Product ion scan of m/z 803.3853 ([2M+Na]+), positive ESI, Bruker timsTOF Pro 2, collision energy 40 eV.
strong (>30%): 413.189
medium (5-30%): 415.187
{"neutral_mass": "390.1977", "formula": "C21H30N2O3S"}
